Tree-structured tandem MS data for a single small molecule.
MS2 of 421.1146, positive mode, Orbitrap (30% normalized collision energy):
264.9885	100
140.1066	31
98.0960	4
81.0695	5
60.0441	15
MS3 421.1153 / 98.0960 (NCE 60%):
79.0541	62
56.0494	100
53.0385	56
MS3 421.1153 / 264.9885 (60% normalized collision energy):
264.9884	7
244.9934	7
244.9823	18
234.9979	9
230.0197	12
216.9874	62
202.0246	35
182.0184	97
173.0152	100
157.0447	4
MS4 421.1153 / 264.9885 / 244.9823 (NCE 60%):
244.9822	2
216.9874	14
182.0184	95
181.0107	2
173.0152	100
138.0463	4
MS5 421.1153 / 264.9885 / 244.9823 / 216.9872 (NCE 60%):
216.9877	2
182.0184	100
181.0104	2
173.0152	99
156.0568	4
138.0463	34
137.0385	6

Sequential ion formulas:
C21H23ClFN2O2S+, minus C15H11ClFNO2S gives C6H12N+
C21H23ClFN2O2S+, minus C8H16N2O gives C13H7ClFOS+, minus FH gives C13H6ClOS+, minus CO gives C12H6ClS+
Adduct: [M+H]+
Formula: C21H22ClFN2O2S
Smiles: CC(=O)NC1CCC(NC(=O)c2c(F)cccc2Sc2ccc(Cl)cc2)CC1
Name: 2-[(4-chlorophenyl)sulfanyl]-N-(4-acetamidocyclohexyl)-6-fluorobenzamide
